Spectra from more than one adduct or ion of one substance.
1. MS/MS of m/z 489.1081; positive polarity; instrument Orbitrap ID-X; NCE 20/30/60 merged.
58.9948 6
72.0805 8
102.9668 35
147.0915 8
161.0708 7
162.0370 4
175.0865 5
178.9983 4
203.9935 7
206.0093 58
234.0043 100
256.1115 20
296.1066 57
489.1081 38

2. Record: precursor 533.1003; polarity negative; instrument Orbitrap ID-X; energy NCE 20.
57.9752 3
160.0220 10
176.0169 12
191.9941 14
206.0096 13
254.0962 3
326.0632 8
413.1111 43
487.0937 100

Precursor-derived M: 488.1008 from 489.1081 as [M+H]+, 488.1021 from 533.1003 as [M+HCOO]-.
1. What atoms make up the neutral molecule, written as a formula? C22H24N4O3S3
2. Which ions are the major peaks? from the [M+HCOO]- precursor, 487.0937 C22H23N4O3S3-; 326.0632 C13H16N3O3S2-; 254.0962 C11H16N3O2S-; 57.9752 CNS-
3. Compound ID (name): N-{2-[4-(methylsulfonyl)-1-piperazinyl]phenyl}-2-[(4-phenyl-1,3-thiazol-2-yl)sulfanyl]acetamide
4. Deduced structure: N1(c2ccccc2NC(=O)CSc2nc(-c3ccccc3)cs2)CCN(S(C)(=O)=O)CC1
